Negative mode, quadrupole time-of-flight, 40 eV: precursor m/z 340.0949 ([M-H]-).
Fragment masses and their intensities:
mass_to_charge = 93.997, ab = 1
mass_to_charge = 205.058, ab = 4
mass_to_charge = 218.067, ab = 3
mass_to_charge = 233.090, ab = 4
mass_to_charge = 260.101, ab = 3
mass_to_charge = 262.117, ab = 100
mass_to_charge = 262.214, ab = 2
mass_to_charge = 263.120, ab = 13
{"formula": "C15H17F2N3O2S", "smiles": "CS(=O)(=O)N1CCC(c2ncc(-c3ccc(F)c(F)c3)[nH]2)CC1"}
